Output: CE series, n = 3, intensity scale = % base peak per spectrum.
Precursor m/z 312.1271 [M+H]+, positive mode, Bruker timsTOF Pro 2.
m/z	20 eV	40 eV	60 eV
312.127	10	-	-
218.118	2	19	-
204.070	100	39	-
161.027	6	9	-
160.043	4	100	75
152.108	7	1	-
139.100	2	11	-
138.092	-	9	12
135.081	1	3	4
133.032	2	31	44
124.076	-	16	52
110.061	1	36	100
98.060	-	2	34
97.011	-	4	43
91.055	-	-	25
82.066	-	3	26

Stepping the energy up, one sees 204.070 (C8H14NO3S+) lose its lead to 110.061 (C6H8NO+).
1. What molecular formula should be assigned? C15H21NO4S
2. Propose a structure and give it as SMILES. Cc1ccc(OCCNC(=O)CC2CCS(=O)(=O)C2)cc1
